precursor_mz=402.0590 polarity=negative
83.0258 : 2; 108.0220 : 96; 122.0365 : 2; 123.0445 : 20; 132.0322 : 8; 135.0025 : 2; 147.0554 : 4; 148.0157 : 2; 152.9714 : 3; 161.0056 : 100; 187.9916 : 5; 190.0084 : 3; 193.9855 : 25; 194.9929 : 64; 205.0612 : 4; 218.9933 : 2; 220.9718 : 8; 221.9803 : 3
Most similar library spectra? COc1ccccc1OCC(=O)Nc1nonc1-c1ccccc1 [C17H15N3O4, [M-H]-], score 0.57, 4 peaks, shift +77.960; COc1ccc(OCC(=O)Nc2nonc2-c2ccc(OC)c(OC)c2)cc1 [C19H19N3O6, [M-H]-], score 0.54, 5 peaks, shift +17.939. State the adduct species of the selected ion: [M-H]-. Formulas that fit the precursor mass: C18H17N3O4S2 (+0.6 ppm), C23H11F2NO4 (+1.6 ppm), C19H13F3N3O2P (-8.6 ppm), C20H13ClF3N3O (-9.1 ppm); 210 CHNOPSFCl formulas within 10 ppm. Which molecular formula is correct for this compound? C18H17N3O4S2. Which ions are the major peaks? 193.9855 C7H4N3S2-; 123.0445 C7H7O2-. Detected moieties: amide; methoxy; benzene ring; thiophene; thiazole. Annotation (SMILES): COc1ccccc1OCC(=O)Nc1nc(-c2cccs2)c(NC(C)=O)s1. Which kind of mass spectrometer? Bruker timsTOF Pro 2. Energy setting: 60 eV. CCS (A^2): 197.8.
